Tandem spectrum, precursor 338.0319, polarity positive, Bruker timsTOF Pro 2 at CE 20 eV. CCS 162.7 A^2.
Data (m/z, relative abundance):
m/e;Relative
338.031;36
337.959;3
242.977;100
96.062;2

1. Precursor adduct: [M+H]+
2. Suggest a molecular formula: C11H14BrF2N3O2
3. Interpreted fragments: 242.977 C8H8BrN2O2+
4. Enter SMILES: COc1ncc(NC(=O)N(C)CC(F)F)c(C)c1Br
